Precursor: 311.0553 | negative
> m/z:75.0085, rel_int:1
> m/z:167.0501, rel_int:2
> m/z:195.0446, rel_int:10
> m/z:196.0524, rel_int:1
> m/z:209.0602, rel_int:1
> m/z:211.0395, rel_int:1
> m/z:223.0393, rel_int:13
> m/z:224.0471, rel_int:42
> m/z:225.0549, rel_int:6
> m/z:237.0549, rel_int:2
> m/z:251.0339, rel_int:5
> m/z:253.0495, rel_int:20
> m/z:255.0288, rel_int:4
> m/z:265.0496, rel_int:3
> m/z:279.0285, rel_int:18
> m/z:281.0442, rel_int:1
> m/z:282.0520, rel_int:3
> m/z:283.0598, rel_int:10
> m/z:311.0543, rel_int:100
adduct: [M-H]-
formula: C17H12O6
rdbe: 12
class: Anthracenecarboxylic acids and derivatives
np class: Polyketides > Polycyclic aromatic polyketides
name: aloesaponarin I
smiles: COC(=O)c1c(O)cc2c(c1C)C(=O)c1c(O)cccc1C2=O
reported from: Aloe debrana, Aloe trichosantha, among others
instrument: Orbitrap ID-X, MSn scans merged into one pseudo-MS2
collision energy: stepped or merged NCE 20/40/45/60
